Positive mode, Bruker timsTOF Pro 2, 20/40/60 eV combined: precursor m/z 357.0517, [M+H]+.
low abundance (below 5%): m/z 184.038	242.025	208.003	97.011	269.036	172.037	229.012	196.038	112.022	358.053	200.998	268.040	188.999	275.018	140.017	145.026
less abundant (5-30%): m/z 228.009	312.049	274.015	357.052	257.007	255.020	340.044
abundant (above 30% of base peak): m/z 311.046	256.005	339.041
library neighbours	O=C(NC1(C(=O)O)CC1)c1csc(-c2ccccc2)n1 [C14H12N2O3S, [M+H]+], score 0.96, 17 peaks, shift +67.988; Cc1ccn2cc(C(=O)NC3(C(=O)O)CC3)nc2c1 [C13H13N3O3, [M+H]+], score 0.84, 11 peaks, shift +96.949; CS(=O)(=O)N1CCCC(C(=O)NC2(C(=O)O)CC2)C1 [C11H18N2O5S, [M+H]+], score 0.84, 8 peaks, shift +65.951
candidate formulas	C15H11F3N2O3S (+0.5 ppm), C13H18Cl2O7 (+4.1 ppm), C8H12F4N2O9 (-9.7 ppm), C10H15ClF5N2O2P (-10.0 ppm); 160 CHNOPSFCl formulas within 10 ppm
formula	C15H11F3N2O3S
fragments	339.041 C15H10F3N2O2S+, 311.046 C14H10F3N2OS+, 256.005 C11H5F3NOS+
neutral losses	H2O (water) to 339.041, CH2O2 (formic acid (or H2O + CO)) to 311.046
smiles	FC(F)(F)c1cccc(-c2nc(C(=O)NC3(C(=O)O)CC3)cs2)c1
